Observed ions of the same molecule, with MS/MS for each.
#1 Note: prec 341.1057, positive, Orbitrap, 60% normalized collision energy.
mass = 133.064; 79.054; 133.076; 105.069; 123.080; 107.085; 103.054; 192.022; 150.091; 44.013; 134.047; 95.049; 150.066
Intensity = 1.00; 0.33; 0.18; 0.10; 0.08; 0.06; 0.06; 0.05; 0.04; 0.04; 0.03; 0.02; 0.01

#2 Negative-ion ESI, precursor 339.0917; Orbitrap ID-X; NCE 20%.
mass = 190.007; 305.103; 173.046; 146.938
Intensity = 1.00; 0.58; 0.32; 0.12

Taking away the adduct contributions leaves 340.0984 from 341.1057 as [M+H]+, 340.0990 from 339.0917 as [M-H]-.
Q: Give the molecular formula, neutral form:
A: C17H16N4O2S
Q: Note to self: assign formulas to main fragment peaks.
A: from the [M+H]+ precursor, 133.064 C9H9O+, 107.085 C8H11+, 105.069 C8H9+, 103.054 C8H7+, 79.054 C6H7+
Q: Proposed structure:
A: CCc1ccc(C(=O)NC(=S)Nc2ccc3[nH]c(=O)[nH]c3c2)cc1
